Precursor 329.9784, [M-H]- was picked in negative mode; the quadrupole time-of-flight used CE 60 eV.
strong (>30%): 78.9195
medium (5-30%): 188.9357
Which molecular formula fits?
C12H11BrFNO4
Annotated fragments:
188.9357 C6H3BrFO-, 78.9195 Br-
The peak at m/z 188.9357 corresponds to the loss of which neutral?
C6H7NO3
Motif-indicating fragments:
78.9195 = bromide
IHD?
7
Give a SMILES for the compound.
O=C(COc1ccc(Br)cc1F)NC1(C(=O)O)CC1
Assigned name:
1-[2-(4-bromo-2-fluorophenoxy)acetamido]cyclopropane-1-carboxylic acid
